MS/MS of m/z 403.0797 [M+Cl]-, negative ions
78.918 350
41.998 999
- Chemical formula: C17H25BrN2O2
- Ion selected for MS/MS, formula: C17H25BrClN2O2-
- What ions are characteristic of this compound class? 78.918 = bromide; 41.998 = cyanate
- Enter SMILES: Cc1cc(NC(=O)C(C)N2CCCC(C(C)O)C2)ccc1Br
- Instrument: Orbitrap ID-X
- Energy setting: NCE 60%
